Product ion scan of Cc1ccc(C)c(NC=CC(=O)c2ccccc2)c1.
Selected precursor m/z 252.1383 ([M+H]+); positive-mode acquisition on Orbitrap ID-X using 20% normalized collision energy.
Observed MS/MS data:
m/e: 105.0334 174.0915 252.1384
intensity: 237 63 999
